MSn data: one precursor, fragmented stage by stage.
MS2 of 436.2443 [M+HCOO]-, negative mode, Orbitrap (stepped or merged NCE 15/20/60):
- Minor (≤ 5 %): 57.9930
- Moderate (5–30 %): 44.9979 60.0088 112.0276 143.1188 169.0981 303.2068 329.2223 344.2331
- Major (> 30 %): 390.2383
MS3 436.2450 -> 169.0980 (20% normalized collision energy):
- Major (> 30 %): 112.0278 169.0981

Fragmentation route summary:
C22H34N3O6- -(C14H21NO4)-> C8H13N2O2-
From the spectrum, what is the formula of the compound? C21H33N3O4. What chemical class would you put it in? Hybrid peptides. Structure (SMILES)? CNC(=O)C(NC(=O)C(CCCc1ccccc1)C(C)N(O)C=O)C(C)(C)C.
